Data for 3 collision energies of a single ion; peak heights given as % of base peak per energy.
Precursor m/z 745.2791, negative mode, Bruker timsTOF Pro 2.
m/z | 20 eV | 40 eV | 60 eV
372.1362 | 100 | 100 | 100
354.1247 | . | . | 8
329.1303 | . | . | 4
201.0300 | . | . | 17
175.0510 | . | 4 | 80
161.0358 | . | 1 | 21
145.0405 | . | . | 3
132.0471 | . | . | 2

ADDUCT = [2M-H]-
FRAGMENTS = 372.1362 C22H18N3O3-; 201.0300 C10H5N2O3-; 175.0510 C9H7N2O2-; 161.0358 C8H5N2O2-
FORMULA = C22H19N3O3
SMILES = CC(NC(=O)Cn1c(=O)[nH]c(=O)c2ccccc21)c1ccc2ccccc2c1
